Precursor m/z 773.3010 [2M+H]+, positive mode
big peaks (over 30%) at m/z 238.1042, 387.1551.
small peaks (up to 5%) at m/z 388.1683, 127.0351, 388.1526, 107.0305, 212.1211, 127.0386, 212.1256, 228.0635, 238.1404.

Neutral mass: 386.1476. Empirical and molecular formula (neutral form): C18H24F2N2O3S. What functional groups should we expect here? sulfone; urea; benzene ring; piperidine; aryl fluoride. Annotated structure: Fc1cccc(F)c1CC1CCN(C(=O)NC2CS(=O)(=O)CC2C)CC1. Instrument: Bruker timsTOF Pro 2. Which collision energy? 40 eV. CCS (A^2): 267.1.
